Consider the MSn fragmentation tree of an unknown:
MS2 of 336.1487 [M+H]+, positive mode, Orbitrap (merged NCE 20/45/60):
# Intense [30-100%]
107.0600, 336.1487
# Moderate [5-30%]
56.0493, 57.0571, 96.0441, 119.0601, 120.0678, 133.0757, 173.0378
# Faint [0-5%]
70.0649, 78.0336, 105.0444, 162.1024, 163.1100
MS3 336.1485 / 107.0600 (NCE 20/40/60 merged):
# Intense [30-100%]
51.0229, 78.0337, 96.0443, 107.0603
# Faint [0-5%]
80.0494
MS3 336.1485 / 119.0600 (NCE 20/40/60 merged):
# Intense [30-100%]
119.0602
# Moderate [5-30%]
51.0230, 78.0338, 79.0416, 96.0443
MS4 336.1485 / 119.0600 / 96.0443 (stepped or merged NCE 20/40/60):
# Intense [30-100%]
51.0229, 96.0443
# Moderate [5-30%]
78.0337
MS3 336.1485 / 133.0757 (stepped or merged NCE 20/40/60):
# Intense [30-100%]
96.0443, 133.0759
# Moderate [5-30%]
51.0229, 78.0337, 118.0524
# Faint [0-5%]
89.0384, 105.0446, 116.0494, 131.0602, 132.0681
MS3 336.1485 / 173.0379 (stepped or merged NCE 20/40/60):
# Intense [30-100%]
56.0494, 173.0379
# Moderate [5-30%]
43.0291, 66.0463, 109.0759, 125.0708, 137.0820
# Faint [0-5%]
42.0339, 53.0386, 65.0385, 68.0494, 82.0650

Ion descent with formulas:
C15H22N5O2S+, minus C9H15N3O2S gives C6H7N2+
C15H22N5O2S+, minus C8H15N3O2S gives C7H7N2+
C15H22N5O2S+, minus C7H13N3O2S gives C8H9N2+
C15H22N5O2S+, minus C9H13N3 gives C6H9N2O2S+
{"formula": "C15H21N5O2S", "smiles": "C1C(N(C)S(=O)(=O)c2c(C)nn(C)c2C)CN1c1ccccn1"}
